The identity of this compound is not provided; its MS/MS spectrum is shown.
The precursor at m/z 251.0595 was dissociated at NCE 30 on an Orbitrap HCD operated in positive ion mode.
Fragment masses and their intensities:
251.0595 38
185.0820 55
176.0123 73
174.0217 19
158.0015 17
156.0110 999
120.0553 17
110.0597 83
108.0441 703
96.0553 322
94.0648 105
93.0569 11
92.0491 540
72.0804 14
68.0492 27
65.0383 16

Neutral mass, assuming [M+H]+: 251.0595 - 1.0073 = 250.0522 Da.
We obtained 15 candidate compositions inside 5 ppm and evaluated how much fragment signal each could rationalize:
C10H10N4O2S -0.9 ppm, 97%
C5H13F2N2O5P -3.2 ppm, 85%
C7H8F2N4O4 +3.4 ppm, 95%
The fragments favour C10H10N4O2S (-0.9 ppm; RDBE 8).
Fragments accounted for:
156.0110 C6H6NO2S+, loss of C4H5N3
96.0553 C4H6N3+, loss of C6H5NO2S
94.0648 C6H8N+, loss of C4H3N3O2S
92.0491 C6H6N+, loss of C4H5N3O2S
Which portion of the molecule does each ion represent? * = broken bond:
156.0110 *S(=O)(=O)c1ccc(N)cc1
96.0553 *Nc1ncccn1
94.0648 *c1ccc(N)cc1
92.0491 *c1ccc(N)cc1
How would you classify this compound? Benzenoids > Benzene and substituted derivatives > Benzenesulfonamides
Final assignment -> sulfadiazine, C10H10N4O2S, Nc1ccc(S(=O)(=O)Nc2ncccn2)cc1
